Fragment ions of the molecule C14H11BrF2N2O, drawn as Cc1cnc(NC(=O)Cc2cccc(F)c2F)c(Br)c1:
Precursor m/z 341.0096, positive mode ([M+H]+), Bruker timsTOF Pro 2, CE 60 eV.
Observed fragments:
80.0495 = 0.21, 81.0572 = 0.16, 91.0417 = 0.17 C6H5N+, 107.0608 = 0.37 C6H7N2+, 108.0684 = 0.70 C6H8N2+, 127.0358 = 1.00 C7H5F2+, 186.9872 = 0.29
CCS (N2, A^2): 161.1
